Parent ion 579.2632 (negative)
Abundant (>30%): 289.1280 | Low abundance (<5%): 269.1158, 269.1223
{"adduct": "[2M-H]-", "formula": "C12H17F3N4O", "groups": "tertiary amine; piperidine; trifluoromethyl", "smiles": "O=c1nc(CN2CCC(C(F)(F)F)C3(CCC3)C2)[nH][nH]1", "instrument": "Bruker timsTOF Pro 2", "collision_energy": "40 eV", "ccs": "234.2"}
